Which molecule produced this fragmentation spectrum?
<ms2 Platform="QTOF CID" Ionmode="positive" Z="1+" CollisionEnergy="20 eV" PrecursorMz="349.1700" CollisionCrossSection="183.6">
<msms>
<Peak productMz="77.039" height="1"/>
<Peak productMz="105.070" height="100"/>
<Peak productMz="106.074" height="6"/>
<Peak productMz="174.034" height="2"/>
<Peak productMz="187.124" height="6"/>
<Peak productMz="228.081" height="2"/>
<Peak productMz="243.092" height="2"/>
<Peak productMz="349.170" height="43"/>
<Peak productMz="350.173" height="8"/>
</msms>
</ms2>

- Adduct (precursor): [M+H]+
- Monoisotopic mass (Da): 348.1620
- Which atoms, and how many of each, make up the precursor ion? C17H25N4O2S+
- Can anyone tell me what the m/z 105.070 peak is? C8H9+
- Neutral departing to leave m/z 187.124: C5H10N2O2S
- Predicted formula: C17H24N4O2S
- Substructures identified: secondary amine, sulfonamide, benzene ring, piperidine, pyrazole
- Annotation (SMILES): Cc1ccccc1CNC1CCN(S(=O)(=O)c2cnn(C)c2)CC1
